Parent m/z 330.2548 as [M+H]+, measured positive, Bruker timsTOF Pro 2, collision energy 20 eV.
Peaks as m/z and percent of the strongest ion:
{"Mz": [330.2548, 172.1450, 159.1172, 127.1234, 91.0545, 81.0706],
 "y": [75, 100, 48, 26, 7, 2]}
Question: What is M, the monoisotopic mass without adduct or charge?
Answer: 329.2467
Question: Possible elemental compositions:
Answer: C20H31N3O (+2.5 ppm), C18H36NO2P (-2.6 ppm), C10H29F2N9O (+3.7 ppm), C13H28FN9 (+7.1 ppm), C17H35N3OS (-7.8 ppm); 8 CHNOPSFCl formulas within 10 ppm
Question: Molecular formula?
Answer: C20H31N3O
Question: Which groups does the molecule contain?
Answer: amide, tertiary amine, benzene ring, piperazine
Question: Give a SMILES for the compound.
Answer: CC(C(=O)NC1(c2ccccc2)CCCCC1)N1CCN(C)CC1
